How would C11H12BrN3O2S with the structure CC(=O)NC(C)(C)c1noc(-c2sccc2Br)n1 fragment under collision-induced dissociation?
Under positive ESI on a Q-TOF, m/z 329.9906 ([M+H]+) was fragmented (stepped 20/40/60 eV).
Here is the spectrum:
81.988	78	C4H2S+
100.076	68	C5H10NO+
109.983	31
160.906	79	C4H2BrS+
188.901	999
270.954	373	C9H8BrN2OS+
287.981	207	C9H11BrN3OS+
329.992	111	C11H13BrN3O2S+
